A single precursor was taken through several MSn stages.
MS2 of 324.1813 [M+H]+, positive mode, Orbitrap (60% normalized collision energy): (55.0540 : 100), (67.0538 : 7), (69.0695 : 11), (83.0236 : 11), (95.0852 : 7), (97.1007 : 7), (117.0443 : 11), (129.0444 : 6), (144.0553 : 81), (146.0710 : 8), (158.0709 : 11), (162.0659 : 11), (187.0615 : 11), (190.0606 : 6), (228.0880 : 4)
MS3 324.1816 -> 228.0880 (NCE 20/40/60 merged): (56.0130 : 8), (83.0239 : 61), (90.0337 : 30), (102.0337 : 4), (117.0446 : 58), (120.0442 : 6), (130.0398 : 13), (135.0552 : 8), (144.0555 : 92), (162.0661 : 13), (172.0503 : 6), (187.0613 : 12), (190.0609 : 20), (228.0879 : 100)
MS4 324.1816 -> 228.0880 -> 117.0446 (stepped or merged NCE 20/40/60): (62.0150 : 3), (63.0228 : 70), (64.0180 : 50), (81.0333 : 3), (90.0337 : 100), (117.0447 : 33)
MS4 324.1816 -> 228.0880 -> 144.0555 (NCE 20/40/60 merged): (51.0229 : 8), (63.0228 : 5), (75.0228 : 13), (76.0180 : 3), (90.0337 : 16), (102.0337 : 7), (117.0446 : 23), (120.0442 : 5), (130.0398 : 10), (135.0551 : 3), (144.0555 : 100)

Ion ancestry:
C18H22N5O+ -(C7H12)-> C11H10N5O+ -(C3H4N2O)-> C8H6N3+
Question: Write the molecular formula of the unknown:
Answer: C18H21N5O
Question: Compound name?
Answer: N-(CYCLOHEXYLMETHYL)-4-(5-METHYL-1,3,4-OXADIAZOL-2-YL)PHTHALAZIN-1-AMINE
Question: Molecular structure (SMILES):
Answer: Cc1nnc(-c2nnc(NCC3CCCCC3)c3ccccc23)o1
